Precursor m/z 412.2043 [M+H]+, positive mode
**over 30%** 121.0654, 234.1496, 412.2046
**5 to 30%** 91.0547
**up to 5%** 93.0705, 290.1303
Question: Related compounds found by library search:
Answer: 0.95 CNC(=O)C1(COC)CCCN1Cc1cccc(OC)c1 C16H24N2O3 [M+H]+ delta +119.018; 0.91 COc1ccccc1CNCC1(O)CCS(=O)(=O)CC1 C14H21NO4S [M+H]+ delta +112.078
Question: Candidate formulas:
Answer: C20H33ClF3NS (-1.0 ppm), C23H26FN3O3 (+2.9 ppm), C17H35Cl2N5S (-4.9 ppm), C18H27ClFN7O (+5.0 ppm), C16H31FN3O6P (+8.7 ppm); 91 CHNOPSFCl formulas within 10 ppm
Question: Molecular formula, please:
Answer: C23H26FN3O3
Question: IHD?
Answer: 12
Question: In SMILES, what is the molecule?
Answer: COc1ccccc1CN(Cc1nc(-c2ccc(C)c(F)c2)no1)CC1CCCO1
Question: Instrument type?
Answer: Bruker timsTOF Pro 2
Question: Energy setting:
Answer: 20 eV
Question: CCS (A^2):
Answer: 200.9
